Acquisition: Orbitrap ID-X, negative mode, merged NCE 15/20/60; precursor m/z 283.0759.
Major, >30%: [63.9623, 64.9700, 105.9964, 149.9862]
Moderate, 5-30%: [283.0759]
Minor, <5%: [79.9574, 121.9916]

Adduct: [M-H]-. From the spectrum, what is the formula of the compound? C12H16N2O4S. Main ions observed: 149.9862 C3H4NO4S-; 105.9964 C2H4NO2S-; 64.9700 HO2S-; 63.9623 O2S-. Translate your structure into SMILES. CC(NS(=O)(=O)N1CCc2ccccc2C1)C(=O)O.
